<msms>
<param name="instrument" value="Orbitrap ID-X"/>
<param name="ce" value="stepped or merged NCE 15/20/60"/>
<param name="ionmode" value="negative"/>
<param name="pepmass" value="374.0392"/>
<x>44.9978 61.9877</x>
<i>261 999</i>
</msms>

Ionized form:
[M+Cl]-
Candidate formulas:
C16H18ClNO3S (+0.6 ppm), C22H10FNO2 (+0.7 ppm), C19H11F2NO3 (-2.7 ppm); 45 CHNOPSFCl formulas within 5 ppm
Formula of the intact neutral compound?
C16H18ClNO3S
What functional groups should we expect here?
amide, alcohol, benzene ring, thiophene, aryl chloride
SMILES:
Cc1ccc(C(CNC(=O)c2ccc(Cl)s2)OCCO)cc1
